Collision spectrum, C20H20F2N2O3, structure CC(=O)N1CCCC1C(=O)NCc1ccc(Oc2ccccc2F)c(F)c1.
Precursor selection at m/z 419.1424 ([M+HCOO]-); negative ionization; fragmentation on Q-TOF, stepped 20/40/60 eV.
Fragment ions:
95.0292   4 (C6H4F-)
111.0313   12
165.0364   3
185.0418   5
205.0456   16
205.0506   38
331.1262   100 (C18H17F2N2O2-)
332.1212   2
373.1393   34 (C20H19F2N2O3-)
CCS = 200.8
